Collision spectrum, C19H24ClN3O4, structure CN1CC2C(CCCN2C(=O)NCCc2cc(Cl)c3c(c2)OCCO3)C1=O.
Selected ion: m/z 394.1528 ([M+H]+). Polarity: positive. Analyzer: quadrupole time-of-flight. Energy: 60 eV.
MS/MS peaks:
strong (>30%): 84.081 [C5H10N+] 96.045 [C5H6NO+] 96.081 [C6H10N+] 110.061 [C6H8NO+] 111.056 [C5H7N2O+] 124.076 [C7H10NO+] 125.071 [C6H9N2O+] 126.092 [C7H12NO+] 138.092 [C8H12NO+] 153.103 [C8H13N2O+] 155.118 [C8H15N2O+] 162.068
medium (5-30%): 79.054 [C6H7+] 99.056 [C4H7N2O+] 152.094 197.037 [C10H10ClO2+]
Collision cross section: 188.3
